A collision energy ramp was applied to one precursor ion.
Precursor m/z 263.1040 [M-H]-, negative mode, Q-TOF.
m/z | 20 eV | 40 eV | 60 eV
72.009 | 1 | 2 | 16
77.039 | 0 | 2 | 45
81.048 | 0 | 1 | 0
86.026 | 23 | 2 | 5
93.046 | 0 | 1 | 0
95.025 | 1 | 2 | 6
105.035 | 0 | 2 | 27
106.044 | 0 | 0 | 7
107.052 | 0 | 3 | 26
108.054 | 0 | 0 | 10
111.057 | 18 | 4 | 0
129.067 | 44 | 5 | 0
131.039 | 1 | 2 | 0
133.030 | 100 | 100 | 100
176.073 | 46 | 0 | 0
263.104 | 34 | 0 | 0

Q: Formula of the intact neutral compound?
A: C13H16N2O4
Q: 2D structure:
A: NC(=O)C1CN(C(=O)Cc2ccccc2O)CCO1
